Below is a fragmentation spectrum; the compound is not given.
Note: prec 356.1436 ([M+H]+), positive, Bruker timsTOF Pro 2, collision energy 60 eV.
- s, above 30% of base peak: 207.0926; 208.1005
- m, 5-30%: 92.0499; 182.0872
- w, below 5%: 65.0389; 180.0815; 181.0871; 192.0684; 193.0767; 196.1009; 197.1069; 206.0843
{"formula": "C19H21N3O2S", "smiles": "n1c(-c2ccc(S(=O)(=O)N3CCCCC3)cc2)cn2cc(C)ccc12"}
